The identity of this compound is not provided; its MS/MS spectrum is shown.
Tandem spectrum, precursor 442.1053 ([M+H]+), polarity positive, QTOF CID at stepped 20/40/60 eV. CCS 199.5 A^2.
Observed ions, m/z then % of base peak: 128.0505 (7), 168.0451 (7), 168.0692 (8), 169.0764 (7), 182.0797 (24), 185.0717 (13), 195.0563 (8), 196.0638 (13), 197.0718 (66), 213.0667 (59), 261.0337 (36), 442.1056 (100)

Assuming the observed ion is [M+H]+, M is 442.1053 - 1.0073 = 441.0980 Da.
Formula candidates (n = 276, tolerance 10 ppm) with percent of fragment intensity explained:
C20H14F3N7S -0.7 ppm, 100%
C19H17Cl2N9 -0.8 ppm, 100%
C25H11N7O2 +1.4 ppm, 100%
C19H18F3N3O4S +2.3 ppm, 100%
Fragments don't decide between C19H18F3N3O4S and C19H17Cl2N9 here. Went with C19H18F3N3O4S (+2.3 ppm, RDBE 11).
Annotated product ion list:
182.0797 C7H11F3NO+, loss of C12H8N2O3S
169.0764 C11H9N2+, loss of C8H10F3NO4S
Result: 2,2,2-trifluoro-1-[1-({3-phenyl-[1,2]oxazolo[5,4-b]pyridin-5-yl}sulfonyl)piperidin-4-yl]ethan-1-ol | C19H18F3N3O4S | O=S(=O)(c1cnc2onc(-c3ccccc3)c2c1)N1CCC(C(O)C(F)(F)F)CC1
